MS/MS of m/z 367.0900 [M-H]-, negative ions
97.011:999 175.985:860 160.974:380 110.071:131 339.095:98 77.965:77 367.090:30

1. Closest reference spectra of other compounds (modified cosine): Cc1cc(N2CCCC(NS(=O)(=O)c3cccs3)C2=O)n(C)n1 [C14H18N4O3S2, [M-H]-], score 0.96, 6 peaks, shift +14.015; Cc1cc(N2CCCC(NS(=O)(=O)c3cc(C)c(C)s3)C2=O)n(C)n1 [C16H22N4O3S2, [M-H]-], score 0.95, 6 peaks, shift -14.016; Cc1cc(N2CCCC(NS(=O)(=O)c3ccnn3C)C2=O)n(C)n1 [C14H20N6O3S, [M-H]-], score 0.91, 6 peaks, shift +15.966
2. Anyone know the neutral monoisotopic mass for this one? 368.0977
3. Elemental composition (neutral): C15H20N4O3S2
4. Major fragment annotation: 339.095 C14H19N4O2S2-; 175.985 C5H6NO2S2-; 160.974 C5H5O2S2-; 110.071 C5H8N3-; 97.011 C5H5S-; 77.965 NO2S-
5. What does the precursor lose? CO (carbon monoxide) to 339.095
6. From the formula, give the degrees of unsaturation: 8
7. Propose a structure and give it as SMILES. Cc1cc(N2CCCC(NS(=O)(=O)c3ccc(C)s3)C2=O)n(C)n1
8. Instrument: Bruker timsTOF Pro 2
9. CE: 40 eV
10. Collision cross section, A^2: 187.2
